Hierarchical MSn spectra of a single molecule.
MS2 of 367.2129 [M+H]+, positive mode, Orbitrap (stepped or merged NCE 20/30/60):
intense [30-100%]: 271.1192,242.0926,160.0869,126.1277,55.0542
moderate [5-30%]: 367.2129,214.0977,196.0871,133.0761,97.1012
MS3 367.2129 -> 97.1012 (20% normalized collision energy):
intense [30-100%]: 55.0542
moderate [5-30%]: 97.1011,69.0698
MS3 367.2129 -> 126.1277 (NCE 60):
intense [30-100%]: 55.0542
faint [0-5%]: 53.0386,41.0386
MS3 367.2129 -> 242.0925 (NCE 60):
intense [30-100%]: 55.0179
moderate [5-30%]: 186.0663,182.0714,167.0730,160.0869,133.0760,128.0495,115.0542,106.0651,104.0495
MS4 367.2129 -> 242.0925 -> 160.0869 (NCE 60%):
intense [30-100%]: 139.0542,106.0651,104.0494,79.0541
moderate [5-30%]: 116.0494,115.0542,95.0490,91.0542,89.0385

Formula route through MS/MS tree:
C21H27N4O2+ -(C14H14N4O2)-> C7H13+
C21H27N4O2+ -(C13H11N3O2)-> C8H16N+
C21H27N4O2+ -(C8H15N)-> C13H12N3O2+ -(C4H2O2)-> C9H10N3+
FORMULA	C21H26N4O2
SMILES	CC1CCC(N2CC(C(=O)Nc3cn[nH]c3-c3ccccc3)CC2=O)CC1
